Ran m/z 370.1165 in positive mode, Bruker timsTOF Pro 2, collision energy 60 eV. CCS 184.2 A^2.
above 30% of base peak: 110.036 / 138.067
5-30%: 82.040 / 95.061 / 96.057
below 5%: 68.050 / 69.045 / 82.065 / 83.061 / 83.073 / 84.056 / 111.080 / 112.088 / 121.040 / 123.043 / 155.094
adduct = [M+H]+
fragments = 83.073 C5H9N+; 82.065 C5H8N+; 82.040 C3H4N3+; 68.050 C4H6N+
formula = C12H18F3N5O3S
rdbe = 5
groups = sulfonamide, urea, piperidine, pyrazole, trifluoromethyl
smiles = CCn1cc(NC(=O)NC2CCN(S(=O)(=O)C(F)(F)F)CC2)cn1
